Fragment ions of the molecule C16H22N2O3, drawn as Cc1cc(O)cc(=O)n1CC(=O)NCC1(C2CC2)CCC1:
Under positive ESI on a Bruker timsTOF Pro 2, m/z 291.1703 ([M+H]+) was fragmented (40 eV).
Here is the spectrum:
84.045: 45% "C4H6NO+"
138.056: 100% "C7H8NO2+"
166.051: 72% "C8H8NO3+"
CCS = 253.1
